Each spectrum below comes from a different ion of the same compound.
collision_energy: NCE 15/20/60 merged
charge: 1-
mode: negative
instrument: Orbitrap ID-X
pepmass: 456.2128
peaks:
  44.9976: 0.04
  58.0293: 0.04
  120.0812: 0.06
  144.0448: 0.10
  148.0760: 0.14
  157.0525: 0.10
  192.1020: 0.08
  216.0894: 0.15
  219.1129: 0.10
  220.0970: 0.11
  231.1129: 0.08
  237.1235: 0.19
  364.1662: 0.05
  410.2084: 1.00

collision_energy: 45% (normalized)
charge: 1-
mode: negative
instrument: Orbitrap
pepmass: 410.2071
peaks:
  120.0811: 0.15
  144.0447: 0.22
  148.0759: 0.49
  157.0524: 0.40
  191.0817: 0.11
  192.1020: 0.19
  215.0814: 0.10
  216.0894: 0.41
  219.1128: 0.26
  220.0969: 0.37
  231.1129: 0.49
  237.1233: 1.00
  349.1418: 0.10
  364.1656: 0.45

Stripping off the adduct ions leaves 411.2146 from 456.2128 as [M+HCOO]-; 411.2144 from 410.2071 as [M-H]-.
{"formula": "C23H29N3O4", "fragments": "from the [M-H]- precursor, 364.1656 C21H22N3O3-; 237.1233 C12H17N2O3-; 231.1129 C13H15N2O2-; 216.0894 C12H12N2O2-; 148.0759 C9H10NO-", "class": "Indoles and derivatives", "smiles": "CCOC(=O)c1c(C)[nH]c(CCC(=O)NCCc2c[nH]c3ccc(OC)cc23)c1C", "name": "ETHYL 5-(2-{[2-(5-METHOXY-1H-INDOL-3-YL)ETHYL]CARBAMOYL}ETHYL)-2,4-DIMETHYL-1H-PYRROLE-3-CARBOXYLATE"}
